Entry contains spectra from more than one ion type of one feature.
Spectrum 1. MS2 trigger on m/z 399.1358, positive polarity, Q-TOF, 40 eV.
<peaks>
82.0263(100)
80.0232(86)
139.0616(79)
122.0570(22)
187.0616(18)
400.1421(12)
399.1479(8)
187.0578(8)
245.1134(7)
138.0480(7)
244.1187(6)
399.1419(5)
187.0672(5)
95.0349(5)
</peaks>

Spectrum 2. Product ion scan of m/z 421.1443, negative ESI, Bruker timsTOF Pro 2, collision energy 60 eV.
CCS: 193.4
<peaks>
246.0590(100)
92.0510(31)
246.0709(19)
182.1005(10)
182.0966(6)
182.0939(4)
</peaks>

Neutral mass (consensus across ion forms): 376.1466 from 399.1358 as [M+Na]+; 376.1461 from 421.1443 as [M+HCOO]-
Neutral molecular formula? C19H24N2O4S. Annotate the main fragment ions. from the [M+Na]+ precursor, 187.0616 C11H9NO2+, 122.0570 C5H9NNaO+, 82.0263 C2H5NNaO+, 80.0232 C3H5NaO+. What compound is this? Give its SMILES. C(CN(c1ccccc1)S(=O)(=O)c1ccc(C)cc1)C(=O)NCC(C)O.
